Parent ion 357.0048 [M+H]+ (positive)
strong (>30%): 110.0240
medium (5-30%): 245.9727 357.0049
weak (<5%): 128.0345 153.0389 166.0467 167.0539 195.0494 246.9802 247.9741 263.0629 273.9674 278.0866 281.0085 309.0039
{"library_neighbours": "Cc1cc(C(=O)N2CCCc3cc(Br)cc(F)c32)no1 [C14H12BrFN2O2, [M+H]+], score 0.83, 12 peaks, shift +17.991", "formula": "C14H11BrF2N2O2", "precursor_ion": "C14H12BrF2N2O2+", "rdbe": "9", "groups": "amide; benzene ring; aryl fluoride; aryl bromide", "name": "5-bromo-6,8-difluoro-1-(5-methyl-1,2-oxazole-3-carbonyl)-1,2,3,4-tetrahydroquinoline", "smiles": "Cc1cc(C(=O)N2CCCc3c(Br)c(F)cc(F)c32)no1", "instrument": "Bruker timsTOF Pro 2", "collision_energy": "stepped 20/40/60 eV", "ccs": "164.2"}
